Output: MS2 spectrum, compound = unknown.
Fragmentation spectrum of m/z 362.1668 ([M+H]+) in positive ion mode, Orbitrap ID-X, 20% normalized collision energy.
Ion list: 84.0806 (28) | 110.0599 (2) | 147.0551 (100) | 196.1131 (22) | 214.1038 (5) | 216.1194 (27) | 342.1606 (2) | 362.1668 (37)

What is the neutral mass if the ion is [M+H]+? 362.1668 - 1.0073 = 361.1595 Da.
Of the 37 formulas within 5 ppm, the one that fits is C19H21F2N3O2 (-1.8 ppm, RDBE 10).
Fragment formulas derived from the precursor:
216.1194 C11H16F2NO+, loss of C8H6N2O
214.1038 C11H14F2NO+, loss of C8H8N2O
196.1131 C11H15FNO+, loss of C8H7FN2O
147.0551 C8H7N2O+, loss of C11H15F2NO
84.0806 C5H10N+, loss of C14H12F2N2O2; tetrahydropyridinium (piperidine type)
Substructure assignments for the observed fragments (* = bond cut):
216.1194 *C1CCN(C(=O)CC2CC(F)(F)C2)CC1
214.1038 *C1CCN(C(=O)CC2CC(F)(F)C2)CC1
147.0551 *n1cnc2ccccc2c1=O
84.0806 *C1CCN(*)CC1
Conclusion: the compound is O=C(CC1CC(F)(F)C1)N1CCC(n2cnc3ccccc3c2=O)CC1, formula C19H21F2N3O2.
